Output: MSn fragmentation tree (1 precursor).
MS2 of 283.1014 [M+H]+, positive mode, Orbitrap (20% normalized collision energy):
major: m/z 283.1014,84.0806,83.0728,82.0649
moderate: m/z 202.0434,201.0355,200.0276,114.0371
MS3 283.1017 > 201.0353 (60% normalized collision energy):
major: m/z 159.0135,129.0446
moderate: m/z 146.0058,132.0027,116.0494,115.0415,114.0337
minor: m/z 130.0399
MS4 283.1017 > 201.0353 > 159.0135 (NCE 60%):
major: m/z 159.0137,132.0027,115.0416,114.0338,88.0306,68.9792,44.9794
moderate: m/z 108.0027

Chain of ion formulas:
C15H15N4S+ -(C5H8N)-> C10H7N3S+ -(CH2N2)-> C9H5NS+
1. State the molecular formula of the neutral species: C15H14N4S
2. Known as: Remodelin
3. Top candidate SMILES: N#Cc1ccc(-c2csc(NN=C3CCCC3)n2)cc1
